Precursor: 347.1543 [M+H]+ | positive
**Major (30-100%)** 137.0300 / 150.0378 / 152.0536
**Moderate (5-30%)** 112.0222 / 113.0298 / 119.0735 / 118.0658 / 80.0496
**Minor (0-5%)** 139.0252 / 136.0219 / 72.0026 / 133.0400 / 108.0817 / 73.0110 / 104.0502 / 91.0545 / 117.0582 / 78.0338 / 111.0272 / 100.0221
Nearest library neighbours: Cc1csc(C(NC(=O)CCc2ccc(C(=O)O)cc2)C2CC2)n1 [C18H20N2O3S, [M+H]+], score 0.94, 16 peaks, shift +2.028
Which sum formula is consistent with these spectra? C17H22N4O2S
What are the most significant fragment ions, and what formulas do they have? 152.0536 C8H10NS+; 150.0378 C8H8NS+; 137.0300 C7H7NS+; 113.0298 C5H7NS+; 112.0222 C5H6NS+
Output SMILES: CCOc1cc(CNC(=O)NC(c2nc(C)cs2)C2CC2)ccn1
MS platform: Bruker timsTOF Pro 2
CE: 60 eV
Collision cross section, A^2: 183.0
